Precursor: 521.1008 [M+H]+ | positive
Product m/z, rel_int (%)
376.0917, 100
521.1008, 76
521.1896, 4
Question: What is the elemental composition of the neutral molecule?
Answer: C21H18ClF5N4O4
Question: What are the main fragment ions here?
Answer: 376.0917 C15H14F4N3O4+
Question: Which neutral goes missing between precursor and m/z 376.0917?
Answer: C6H5ClFN
Question: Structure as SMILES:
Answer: CCn1c(CO)nn(-c2cc(OC(C)C(F)(F)F)c(C(=O)Nc3c(F)cccc3Cl)cc2F)c1=O
Question: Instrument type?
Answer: Orbitrap ID-X
Question: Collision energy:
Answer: NCE 20%
